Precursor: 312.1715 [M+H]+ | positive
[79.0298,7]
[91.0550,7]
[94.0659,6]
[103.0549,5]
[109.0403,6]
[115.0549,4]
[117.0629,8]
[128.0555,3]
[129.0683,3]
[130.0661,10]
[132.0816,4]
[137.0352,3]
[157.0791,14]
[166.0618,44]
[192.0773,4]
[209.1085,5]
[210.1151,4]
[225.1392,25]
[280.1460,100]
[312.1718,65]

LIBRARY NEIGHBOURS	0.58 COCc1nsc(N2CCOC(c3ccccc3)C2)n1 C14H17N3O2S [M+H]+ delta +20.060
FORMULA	C18H21N3O2
FRAGMENTS	280.1460 C17H18N3O+, 166.0618 C7H8N3O2+, 94.0659 C6H8N+, 91.0550 C7H7+, 79.0298 C4H3N2+
SMILES	c1nc(C(=O)OC)cnc1N1CCC(C)(c2ccccc2)CC1
INSTRUMENT	Bruker timsTOF Pro 2
COLLISION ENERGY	stepped 20/40/60 eV
CCS	178.6
